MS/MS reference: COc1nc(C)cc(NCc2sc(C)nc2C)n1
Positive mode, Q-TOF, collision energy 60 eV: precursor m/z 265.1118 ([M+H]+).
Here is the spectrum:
major	85.011 126.038 [C6H8NS+] 123.055 [C6H7N2O+]
moderate	82.029 140.082 [C6H10N3O+] 109.040 [C5H5N2O+] 108.056 [C5H6N3+] 67.029
minor	66.035 83.061 [C4H7N2+] 80.050 83.025
